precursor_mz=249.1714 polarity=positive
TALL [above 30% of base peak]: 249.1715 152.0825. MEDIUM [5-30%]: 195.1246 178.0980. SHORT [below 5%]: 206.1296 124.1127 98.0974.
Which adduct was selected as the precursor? [M+H]+
Give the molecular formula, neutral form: C13H20N4O
Major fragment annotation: 195.1246 C9H15N4O+, 178.0980 C9H12N3O+, 152.0825 C7H10N3O+, 124.1127 C8H14N+
What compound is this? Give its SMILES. COc1ccc(N2CCN(CC3CC3)CC2)nn1
Which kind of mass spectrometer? Bruker timsTOF Pro 2
Which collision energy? 20 eV
CCS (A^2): 157.9
